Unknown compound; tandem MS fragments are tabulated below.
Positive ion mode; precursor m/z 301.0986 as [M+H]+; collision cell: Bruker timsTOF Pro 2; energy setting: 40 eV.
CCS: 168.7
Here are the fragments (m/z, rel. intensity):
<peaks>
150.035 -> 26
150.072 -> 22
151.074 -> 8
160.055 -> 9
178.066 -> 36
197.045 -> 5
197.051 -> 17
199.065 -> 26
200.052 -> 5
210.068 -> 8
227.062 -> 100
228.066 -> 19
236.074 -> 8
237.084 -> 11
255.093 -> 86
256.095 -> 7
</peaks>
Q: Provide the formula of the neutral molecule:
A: C16H13FN2O3
Q: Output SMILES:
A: O=C(O)c1ccc(C(=O)N2CCCc3cc(F)ccc32)cn1
